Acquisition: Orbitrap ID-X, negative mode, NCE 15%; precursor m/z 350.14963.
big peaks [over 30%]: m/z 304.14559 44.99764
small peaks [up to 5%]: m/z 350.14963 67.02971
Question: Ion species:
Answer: [M+HCOO]-
Question: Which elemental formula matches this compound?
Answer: C19H19N3O
Question: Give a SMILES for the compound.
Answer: O=C(NCCCn1ccnc1)c1ccc(-c2ccccc2)cc1
